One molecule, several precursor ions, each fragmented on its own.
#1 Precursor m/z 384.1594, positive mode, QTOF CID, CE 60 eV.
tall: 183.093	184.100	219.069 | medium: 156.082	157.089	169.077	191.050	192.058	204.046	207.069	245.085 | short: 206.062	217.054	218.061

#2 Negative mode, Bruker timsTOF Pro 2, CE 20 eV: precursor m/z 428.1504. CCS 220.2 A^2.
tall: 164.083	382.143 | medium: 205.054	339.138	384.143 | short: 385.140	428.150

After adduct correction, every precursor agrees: 383.1521 from 384.1594 as [M+H]+; 383.1522 from 428.1504 as [M+HCOO]-.
FORMULA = C20H22ClN5O
FRAGMENTS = from the [M+HCOO]- precursor, 382.143 C20H21ClN5O-; 339.138 C19H20ClN4-; 205.054 C11H10ClN2-; 164.083 C8H10N3O-
SMILES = Cc1cc(N2CC(C(N)=O)C(c3cnn(C)c3)C2)c2cc(Cl)cc(C)c2n1
